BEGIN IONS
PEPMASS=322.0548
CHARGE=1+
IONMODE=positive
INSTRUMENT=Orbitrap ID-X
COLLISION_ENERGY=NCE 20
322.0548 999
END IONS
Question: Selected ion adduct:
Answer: [M+H]+
Question: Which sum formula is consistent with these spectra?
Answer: C14H16BrN3O
Question: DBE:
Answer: 8
